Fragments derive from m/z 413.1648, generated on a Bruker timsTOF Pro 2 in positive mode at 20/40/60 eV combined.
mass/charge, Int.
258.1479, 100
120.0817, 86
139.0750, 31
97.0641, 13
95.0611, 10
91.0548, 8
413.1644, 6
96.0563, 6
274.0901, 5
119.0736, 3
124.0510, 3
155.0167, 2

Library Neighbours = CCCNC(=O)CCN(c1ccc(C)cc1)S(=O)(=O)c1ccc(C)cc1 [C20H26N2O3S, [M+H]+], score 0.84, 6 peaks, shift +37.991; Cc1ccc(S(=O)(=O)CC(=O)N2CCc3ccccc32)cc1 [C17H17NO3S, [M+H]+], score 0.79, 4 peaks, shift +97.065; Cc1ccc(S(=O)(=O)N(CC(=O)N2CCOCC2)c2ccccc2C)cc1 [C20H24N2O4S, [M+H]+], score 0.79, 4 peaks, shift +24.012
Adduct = [M+H]+
Formula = C21H24N4O3S
Smiles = Cc1ccc(N(CCC(=O)Nc2cnn(C)c2)S(=O)(=O)c2ccc(C)cc2)cc1
